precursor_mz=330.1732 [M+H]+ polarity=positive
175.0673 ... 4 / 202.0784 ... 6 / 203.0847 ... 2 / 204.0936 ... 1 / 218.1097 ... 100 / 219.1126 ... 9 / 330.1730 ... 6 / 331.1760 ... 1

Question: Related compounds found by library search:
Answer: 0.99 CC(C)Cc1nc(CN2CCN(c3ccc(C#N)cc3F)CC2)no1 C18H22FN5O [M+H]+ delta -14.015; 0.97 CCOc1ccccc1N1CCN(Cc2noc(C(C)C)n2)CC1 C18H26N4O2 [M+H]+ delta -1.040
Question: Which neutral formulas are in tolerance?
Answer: C11H28ClN5O2S (+2.1 ppm), C17H20FN5O (+2.2 ppm), C9H24FN7O3S (+4.2 ppm); 34 CHNOPSFCl formulas within 10 ppm
Question: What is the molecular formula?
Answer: C17H20FN5O
Question: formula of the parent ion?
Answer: C17H21FN5O+
Question: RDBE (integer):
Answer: 10
Question: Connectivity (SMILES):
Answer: c1(C(C)C)nc(CN2CCN(c3ccc(C#N)cc3F)CC2)no1
Question: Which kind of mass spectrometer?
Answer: Bruker timsTOF Pro 2
Question: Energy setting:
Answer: 20 eV
Question: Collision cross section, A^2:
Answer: 187.7
